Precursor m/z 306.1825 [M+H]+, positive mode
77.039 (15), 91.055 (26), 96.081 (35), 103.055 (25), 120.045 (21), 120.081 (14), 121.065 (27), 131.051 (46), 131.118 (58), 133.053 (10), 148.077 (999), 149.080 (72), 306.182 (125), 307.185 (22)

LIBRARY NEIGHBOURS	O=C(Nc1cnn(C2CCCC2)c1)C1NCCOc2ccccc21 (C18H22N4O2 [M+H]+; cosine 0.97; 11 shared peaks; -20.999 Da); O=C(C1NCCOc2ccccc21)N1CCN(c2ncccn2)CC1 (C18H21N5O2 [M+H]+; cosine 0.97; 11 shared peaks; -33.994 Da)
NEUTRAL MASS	305.1739
FORMULA	C16H23N3O3
PRECURSOR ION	C16H24N3O3+
FRAGMENTS	148.077 C9H10NO+; 131.118 C6H15N2O+; 131.051 C9H7O+; 96.081 C6H10N+
RDBE	7
SMILES	NCC1(O)CCN(C(=O)C2NCCOc3ccccc32)CC1
INSTRUMENT	Bruker timsTOF Pro 2
COLLISION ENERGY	20/40/60 eV combined
